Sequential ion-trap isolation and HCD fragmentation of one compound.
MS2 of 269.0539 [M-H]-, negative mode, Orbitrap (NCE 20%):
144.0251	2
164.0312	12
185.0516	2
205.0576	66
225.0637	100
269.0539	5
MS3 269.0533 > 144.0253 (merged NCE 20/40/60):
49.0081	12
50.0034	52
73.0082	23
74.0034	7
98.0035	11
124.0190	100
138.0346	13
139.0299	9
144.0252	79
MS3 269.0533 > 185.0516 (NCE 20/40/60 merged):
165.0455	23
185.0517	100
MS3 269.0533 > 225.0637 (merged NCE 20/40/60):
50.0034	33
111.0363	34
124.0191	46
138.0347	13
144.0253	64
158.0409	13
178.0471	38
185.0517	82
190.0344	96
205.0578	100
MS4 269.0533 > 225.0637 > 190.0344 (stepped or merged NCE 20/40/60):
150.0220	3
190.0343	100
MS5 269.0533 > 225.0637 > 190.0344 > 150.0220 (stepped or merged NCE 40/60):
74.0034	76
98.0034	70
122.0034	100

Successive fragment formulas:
C12H8F3N2O2- -(CH2F2O2)-> C11H6FN2-
C12H8F3N2O2- -(CO2)-> C11H8F3N2- -(CH4F)-> C10H4F2N2- -(F2H2)-> C10H2N2-
Q: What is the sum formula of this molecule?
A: C12H9F3N2O2
Q: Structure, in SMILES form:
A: Cc1nn(-c2cccc(F)c2)c(C(F)F)c1C(=O)O
